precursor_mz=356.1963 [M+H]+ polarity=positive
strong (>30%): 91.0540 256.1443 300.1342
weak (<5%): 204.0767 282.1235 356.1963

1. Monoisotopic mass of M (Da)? 355.1896
2. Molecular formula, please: C20H25N3O3
3. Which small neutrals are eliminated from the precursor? C4H8 (butene) to 300.1342
4. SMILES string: CC(C)(C)n1nc(C2CCC(=O)C2)cc1NC(=O)OCc1ccccc1
5. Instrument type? Orbitrap ID-X
6. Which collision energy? 20% (normalized)
